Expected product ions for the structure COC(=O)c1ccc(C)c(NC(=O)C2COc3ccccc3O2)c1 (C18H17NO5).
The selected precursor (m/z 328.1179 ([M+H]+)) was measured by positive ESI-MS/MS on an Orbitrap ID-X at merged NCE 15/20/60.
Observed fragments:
WEAK, <5%: 43.018 / 55.017 / 79.054 / 117.057 / 132.080 / 142.065 / 166.086
MEDIUM, 5-30%: 107.049 / 135.044 / 160.075 / 181.088 / 188.070
STRONG, >30%: 296.092
